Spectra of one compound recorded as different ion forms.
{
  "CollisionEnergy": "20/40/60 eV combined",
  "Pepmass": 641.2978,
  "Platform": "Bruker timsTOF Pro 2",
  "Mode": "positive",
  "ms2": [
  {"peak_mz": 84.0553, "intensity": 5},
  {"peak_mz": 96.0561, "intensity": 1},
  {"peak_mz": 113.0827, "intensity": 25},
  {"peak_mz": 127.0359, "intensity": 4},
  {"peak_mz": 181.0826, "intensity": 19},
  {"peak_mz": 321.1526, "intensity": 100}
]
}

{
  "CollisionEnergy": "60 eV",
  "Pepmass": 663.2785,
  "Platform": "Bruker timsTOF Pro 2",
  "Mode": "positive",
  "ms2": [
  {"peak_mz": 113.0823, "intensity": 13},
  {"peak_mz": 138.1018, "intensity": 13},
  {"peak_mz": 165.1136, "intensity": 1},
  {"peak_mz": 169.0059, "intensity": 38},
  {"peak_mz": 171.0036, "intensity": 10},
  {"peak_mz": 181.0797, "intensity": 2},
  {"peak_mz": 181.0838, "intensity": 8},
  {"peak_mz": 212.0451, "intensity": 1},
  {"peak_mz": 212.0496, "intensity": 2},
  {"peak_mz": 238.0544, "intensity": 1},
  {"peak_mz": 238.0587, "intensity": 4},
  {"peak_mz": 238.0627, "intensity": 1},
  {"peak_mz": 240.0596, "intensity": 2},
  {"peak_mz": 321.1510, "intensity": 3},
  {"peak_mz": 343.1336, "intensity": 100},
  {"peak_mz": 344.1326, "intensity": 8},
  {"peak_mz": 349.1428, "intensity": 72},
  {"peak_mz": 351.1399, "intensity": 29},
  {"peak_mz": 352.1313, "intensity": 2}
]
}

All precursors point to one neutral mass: 320.1453 from 641.2978 as [2M+H]+, 320.1446 from 663.2785 as [2M+Na]+.
- From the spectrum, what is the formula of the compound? C16H18F2N4O
- Interpreted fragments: from the [2M+H]+ precursor, 321.1526 C16H19F2N4O+; 181.0826 C11H11F2+; 113.0827 C4H9N4+; 84.0553 C3H6N3+
- Structure, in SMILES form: Fc1cc(F)ccc1C1(C(=O)NCc2nncn2C)CCCC1
